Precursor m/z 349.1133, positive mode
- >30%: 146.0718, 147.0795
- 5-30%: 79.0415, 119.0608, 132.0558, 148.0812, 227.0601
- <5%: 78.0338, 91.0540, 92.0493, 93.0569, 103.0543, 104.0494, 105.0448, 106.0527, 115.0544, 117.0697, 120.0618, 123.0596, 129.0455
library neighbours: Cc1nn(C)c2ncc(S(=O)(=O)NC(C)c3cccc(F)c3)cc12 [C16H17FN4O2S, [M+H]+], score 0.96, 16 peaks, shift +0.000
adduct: [M+H]+
neutral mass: 348.1056
formula: C16H17FN4O2S
precursor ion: C16H18FN4O2S+
rdbe: 10
smiles: Cc1nn(C)c2ncc(S(=O)(=O)NC(C)c3ccc(F)cc3)cc12
name: N-[1-(4-fluorophenyl)ethyl]-1,3-dimethyl-1H-pyrazolo[3,4-b]pyridine-5-sulfonamide
instrument: Bruker timsTOF Pro 2
collision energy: 60 eV
ccs: 172.8
